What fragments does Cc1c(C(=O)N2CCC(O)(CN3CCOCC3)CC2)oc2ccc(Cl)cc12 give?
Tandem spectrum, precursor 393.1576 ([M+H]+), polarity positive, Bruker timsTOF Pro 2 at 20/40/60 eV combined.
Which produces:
mz,intensity,formula
96.0814,22,C6H10N+
101.0391,22,C8H5+
102.0467,42,C8H6+
137.0159,80,C8H6Cl+
152.1075,36,C9H14NO+
165.0107,24,C9H6ClO+
183.1495,29,C10H19N2O+
193.0058,999,C10H6ClO2+
288.0792,151,C16H15ClNO2+
290.0944,31,C16H17ClNO2+
375.1480,236,C20H24ClN2O3+
393.1584,485,C20H26ClN2O4+
